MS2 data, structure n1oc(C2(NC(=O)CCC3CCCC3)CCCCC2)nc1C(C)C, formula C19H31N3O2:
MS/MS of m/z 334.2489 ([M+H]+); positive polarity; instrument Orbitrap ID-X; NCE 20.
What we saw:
|mass/charge|height|
|:-:|:-:|
|79.0540|3|
|98.0962|100|
|107.0853|13|
|125.0960|6|
|142.1225|4|
|193.1335|23|
|210.1602|38|
|222.1855|8|
|334.2489|38|
